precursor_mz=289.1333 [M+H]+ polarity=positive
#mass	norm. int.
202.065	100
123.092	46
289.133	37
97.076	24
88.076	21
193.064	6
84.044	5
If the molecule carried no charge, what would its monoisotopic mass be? 288.1256. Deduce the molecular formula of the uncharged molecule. C11H20N4O3S. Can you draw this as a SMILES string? Cc1nn(C)cc1C(C)NS(=O)(=O)N1CCOCC1. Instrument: Orbitrap ID-X. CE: 20% (normalized).
